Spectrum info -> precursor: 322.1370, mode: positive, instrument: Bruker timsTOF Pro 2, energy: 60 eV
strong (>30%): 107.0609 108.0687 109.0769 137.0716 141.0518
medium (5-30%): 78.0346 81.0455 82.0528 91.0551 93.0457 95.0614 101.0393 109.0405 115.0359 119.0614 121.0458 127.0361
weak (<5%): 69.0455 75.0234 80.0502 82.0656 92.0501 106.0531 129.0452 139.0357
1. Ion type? [M+H]+
2. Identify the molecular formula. C16H17F2N3O2
3. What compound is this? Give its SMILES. C1COCC1(NC(=O)CCc1cccc(F)c1F)c1ncc[nH]1
